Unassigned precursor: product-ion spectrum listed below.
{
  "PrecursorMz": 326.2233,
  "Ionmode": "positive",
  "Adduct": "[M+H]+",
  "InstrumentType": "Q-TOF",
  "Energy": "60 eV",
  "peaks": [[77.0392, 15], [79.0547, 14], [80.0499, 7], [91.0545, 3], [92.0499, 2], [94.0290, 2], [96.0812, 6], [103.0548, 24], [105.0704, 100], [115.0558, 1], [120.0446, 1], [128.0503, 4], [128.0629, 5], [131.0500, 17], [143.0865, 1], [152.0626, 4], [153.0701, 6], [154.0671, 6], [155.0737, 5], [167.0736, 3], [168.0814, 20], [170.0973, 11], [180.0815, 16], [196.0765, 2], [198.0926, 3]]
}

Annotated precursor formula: C20H28N3O+. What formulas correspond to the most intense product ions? 180.0815 C13H10N+, 170.0973 C12H12N+, 168.0814 C12H10N+, 105.0704 C8H9+, 103.0548 C8H7+, 80.0499 C5H6N+, 79.0547 C6H7+, 77.0392 C6H5+. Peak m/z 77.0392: C6H5+. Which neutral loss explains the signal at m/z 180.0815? C7H18N2O. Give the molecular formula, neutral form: C20H27N3O. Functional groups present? amide, secondary amine, benzene ring, piperidine. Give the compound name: methyl({1-[1-(2-phenylethyl)-1H-pyrrole-2-carbonyl]piperidin-3-yl}methyl)amine. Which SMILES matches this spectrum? CNCC1CCCN(C(=O)c2cccn2CCc2ccccc2)C1.
